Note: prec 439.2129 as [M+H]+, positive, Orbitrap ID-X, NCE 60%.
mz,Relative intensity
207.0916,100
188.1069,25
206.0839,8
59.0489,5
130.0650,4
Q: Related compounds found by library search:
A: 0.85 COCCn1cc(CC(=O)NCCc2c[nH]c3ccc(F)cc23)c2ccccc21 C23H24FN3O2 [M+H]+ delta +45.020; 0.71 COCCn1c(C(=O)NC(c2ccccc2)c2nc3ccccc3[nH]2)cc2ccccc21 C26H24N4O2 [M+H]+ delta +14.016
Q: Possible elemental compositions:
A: C27H26N4O2 (+0.1 ppm), C24H35FO2S2 (-1.4 ppm), C19H35F5OS2 (+1.5 ppm); 75 CHNOPSFCl formulas within 5 ppm
Q: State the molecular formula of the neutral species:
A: C27H26N4O2
Q: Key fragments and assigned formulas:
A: 207.0916 C14H11N2+; 206.0839 C14H10N2+; 188.1069 C12H14NO+; 130.0650 C9H8N+; 59.0489 C3H7O+
Q: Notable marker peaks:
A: 130.0650 = indolylmethyl (quinolinium)
Q: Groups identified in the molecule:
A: amide, methoxy, benzene ring, indole, imidazole
Q: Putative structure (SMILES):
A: N(C(=O)Cc1cn(CCOC)c2ccccc12)C(c1ccccc1)c1nc2ccccc2[nH]1
